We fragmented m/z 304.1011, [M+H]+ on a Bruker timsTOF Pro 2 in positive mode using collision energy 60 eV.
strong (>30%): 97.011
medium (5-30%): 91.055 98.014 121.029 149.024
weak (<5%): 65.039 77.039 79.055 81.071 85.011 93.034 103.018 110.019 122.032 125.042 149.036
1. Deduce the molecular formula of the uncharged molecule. C16H17NO3S
2. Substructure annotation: carboxylic acid; amide; benzene ring; thiophene
3. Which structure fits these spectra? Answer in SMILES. CC(Cc1ccsc1)N(C)C(=O)c1cccc(C(=O)O)c1
